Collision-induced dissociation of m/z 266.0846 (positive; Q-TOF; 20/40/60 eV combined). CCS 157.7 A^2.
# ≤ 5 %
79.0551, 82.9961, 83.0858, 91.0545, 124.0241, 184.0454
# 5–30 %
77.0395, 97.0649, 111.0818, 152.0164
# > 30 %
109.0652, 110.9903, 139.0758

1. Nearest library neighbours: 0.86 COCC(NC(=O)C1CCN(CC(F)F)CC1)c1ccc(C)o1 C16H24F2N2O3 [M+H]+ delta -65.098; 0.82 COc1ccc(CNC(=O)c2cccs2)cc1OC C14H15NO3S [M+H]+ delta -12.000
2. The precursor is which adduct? [M+H]+
3. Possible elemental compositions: C13H15NO3S (+0.2 ppm), C10H14ClF2N3O (-7.6 ppm), C10H17Cl2N3O (+9.3 ppm); 22 CHNOPSFCl formulas within 10 ppm
4. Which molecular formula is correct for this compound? C13H15NO3S
5. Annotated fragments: 152.0164 C7H6NOS+; 139.0758 C8H11O2+; 111.0818 C7H11O+; 110.9903 C5H3OS+; 109.0652 C7H9O+; 97.0649 C6H9O+; 91.0545 C7H7+; 77.0395 C6H5+
6. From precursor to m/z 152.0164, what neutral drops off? C6H10O2
7. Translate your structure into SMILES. COCC(NC(=O)c1cccs1)c1ccc(C)o1
